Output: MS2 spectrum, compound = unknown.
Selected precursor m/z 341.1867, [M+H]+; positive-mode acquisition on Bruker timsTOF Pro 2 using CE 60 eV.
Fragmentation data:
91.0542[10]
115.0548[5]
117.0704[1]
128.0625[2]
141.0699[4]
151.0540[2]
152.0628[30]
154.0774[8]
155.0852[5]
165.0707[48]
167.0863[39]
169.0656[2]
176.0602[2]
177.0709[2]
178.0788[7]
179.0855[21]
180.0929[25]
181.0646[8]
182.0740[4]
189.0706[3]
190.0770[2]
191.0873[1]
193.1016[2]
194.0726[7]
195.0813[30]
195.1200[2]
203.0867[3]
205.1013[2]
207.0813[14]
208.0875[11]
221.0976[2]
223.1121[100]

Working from [M+H]+: M = 341.1867 - 1.0073 = 340.1794 Da.
formula_candidates=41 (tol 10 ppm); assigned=C20H24N2O3; error=+2.1 ppm; rdbe=10
Explaining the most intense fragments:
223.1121 C16H15O+, loss of C4H10N2O2
195.0813 C14H11O+, loss of C6H14N2O2
180.0929 C14H12+, loss of C6H13N2O3
179.0855 C14H11+, loss of C6H14N2O3
167.0863 C13H11+, loss of C7H14N2O3
165.0707 C13H9+, loss of C7H16N2O3
152.0628 C12H8+, loss of C8H17N2O3
Likely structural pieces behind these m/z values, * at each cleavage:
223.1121 *Cc1ccc(-c2ccc3c(c2)CC(C)O3)cc1
195.0813 *c1ccc(-c2ccc3c(c2)CC(*)O3)cc1
Confirmed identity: 2-amino-3-methoxy-N-{[4-(2-methyl-2,3-dihydro-1-benzofuran-5-yl)phenyl]methyl}propanamide, C20H24N2O3, c12ccc(-c3ccc(CNC(=O)C(N)COC)cc3)cc1CC(C)O2
